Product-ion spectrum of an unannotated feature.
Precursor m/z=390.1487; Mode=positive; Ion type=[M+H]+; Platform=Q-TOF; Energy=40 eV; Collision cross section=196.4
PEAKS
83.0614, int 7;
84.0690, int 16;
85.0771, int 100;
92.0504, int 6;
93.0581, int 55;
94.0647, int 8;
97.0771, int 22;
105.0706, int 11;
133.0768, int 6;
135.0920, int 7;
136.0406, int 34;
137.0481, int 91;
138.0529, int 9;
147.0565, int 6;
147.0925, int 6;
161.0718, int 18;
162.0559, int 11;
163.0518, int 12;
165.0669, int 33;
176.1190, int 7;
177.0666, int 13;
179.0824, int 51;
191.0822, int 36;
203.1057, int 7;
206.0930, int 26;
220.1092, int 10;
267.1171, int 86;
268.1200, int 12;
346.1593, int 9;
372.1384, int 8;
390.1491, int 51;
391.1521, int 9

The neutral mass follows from [M+H]+ as 390.1487 - 1.0073 = 389.1414 Da.
Elemental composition C19H23N3O4S (+1.3 ppm, RDBE 10), picked from 112 formulas within 10 ppm.
Interpretation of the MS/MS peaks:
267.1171 C13H19N2O2S+, loss of C6H5NO2
191.0822 C10H11N2O2+, loss of C9H13NO2S
179.0824 C9H11N2O2+, loss of C10H13NO2S
137.0481 C7H7NO2+, loss of C12H17N2O2S
136.0406 C7H6NO2+, loss of C12H18N2O2S
93.0581 C6H7N+, loss of C13H17N2O4S
85.0771 C4H9N2+, loss of C15H15NO4S
Fragments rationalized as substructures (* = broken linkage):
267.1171 *CN1CCN(S(=O)(=O)c2ccc(C)c(C)c2)CC1
137.0481 *Cc1ncccc1C(=O)O
136.0406 *Cc1ncccc1C(=O)O
93.0581 *Cc1ncccc1*
This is 2-{[4-(3,4-dimethylbenzenesulfonyl)piperazin-1-yl]methyl}pyridine-3-carboxylic acid (C19H23N3O4S): Cc1ccc(S(=O)(=O)N2CCN(Cc3ncccc3C(=O)O)CC2)cc1C
